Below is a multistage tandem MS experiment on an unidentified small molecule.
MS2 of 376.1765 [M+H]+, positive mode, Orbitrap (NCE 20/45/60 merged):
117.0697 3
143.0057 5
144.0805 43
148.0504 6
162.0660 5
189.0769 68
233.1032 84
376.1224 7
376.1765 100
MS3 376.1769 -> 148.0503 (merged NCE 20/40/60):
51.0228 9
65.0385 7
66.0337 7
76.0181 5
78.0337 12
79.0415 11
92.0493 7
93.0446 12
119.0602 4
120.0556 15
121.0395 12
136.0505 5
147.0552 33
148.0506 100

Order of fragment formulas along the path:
C21H22N5O2+ -(C14H16N2O)-> C7H6N3O+
1. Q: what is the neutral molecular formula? C21H21N5O2
2. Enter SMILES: c1nc(N2CCOCC2)nc2ccn(CCc3c[nH]c4ccccc34)c(=O)c12
